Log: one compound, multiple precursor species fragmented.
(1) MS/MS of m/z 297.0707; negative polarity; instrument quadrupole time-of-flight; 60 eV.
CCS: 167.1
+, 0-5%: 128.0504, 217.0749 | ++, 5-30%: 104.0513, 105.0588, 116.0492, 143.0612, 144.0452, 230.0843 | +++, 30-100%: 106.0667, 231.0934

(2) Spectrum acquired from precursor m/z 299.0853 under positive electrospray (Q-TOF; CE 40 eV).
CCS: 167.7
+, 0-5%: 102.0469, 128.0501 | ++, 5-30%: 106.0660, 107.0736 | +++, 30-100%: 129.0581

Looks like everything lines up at 298.0780 from 297.0707 as [M-H]-; 298.0780 from 299.0853 as [M+H]+ neutral.
Formula	C16H14N2O2S
Fragments	from the [M+H]+ precursor, 129.0581 C9H7N+, 107.0736 C7H9N+, 106.0660 C7H8N+
Smiles	Cc1ccc(NS(=O)(=O)c2cccc3cnccc23)cc1
Name	N-(4-methylphenyl)isoquinoline-5-sulfonamide
